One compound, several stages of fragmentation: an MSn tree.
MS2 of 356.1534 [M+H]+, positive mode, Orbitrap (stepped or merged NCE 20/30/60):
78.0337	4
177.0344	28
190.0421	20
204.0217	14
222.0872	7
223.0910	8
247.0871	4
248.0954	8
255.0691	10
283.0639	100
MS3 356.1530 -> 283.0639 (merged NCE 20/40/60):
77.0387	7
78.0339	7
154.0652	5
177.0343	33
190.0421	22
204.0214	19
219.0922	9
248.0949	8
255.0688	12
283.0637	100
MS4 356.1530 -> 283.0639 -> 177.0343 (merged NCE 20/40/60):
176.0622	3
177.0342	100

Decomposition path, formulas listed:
C20H23ClN3O+ -(C4H11N)-> C16H12ClN2O+
Formula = C20H22ClN3O
Smiles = CC(C)(C)NCc1ccc(Nc2ccnc3cc(Cl)ccc23)cc1O
Name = N-tert-butyl isoquine
